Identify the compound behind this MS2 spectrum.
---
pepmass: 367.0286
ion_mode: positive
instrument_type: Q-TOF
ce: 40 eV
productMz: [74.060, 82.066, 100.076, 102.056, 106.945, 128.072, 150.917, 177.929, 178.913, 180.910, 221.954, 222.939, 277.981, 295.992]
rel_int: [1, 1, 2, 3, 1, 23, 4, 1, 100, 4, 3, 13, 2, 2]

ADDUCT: [M+H]+
FORMULA: C13H16Cl2N2O4S
SMILES: CN(CC(=O)O)CC1CN(C(=O)c2cc(Cl)sc2Cl)CCO1
